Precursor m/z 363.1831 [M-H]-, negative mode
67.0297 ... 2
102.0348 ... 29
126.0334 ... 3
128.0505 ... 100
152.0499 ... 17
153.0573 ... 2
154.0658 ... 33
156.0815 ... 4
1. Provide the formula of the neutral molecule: C21H24N4O2
2. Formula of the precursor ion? C21H23N4O2-
3. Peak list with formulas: 154.0658 C11H8N-, 128.0505 C9H6N-, 102.0348 C7H4N-
4. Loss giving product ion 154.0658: C10H15N3O2
5. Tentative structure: N#Cc1cccc(C2(C(=O)NC3CC(Cn4ccnc4)CC3O)CCC2)c1
6. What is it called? rac-1-(3-cyanophenyl)-N-[(1R,2R)-2-hydroxy-4-[(1H-imidazol-1-yl)methyl]cyclopentyl]cyclobutane-1-carboxamide
7. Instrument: Bruker timsTOF Pro 2
8. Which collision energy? 60 eV
9. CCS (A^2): 203.8
